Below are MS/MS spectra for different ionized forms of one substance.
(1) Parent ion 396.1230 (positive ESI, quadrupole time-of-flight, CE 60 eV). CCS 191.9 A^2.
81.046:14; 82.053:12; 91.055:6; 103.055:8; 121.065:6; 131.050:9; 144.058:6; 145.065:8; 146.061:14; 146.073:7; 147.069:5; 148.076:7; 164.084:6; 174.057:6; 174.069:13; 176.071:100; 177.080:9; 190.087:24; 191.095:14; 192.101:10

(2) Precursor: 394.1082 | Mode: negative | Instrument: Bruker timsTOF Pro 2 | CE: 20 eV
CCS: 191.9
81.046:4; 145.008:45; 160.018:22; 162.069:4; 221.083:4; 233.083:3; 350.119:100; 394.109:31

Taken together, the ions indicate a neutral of 395.1157 from 396.1230 as [M+H]+, 395.1155 from 394.1082 as [M-H]-.
1. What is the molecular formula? C17H21N3O6S
2. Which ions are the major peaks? from the [M+H]+ precursor, 191.095 C11H13NO2+; 190.087 C11H12NO2+; 176.071 C10H10NO2+; 174.069 C6H12N3OS+; 81.046 C4H5N2+
3. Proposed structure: c12cc(OC)c(OC)cc1CCN(S(=O)(=O)c1ccnn1C)C2CC(=O)O
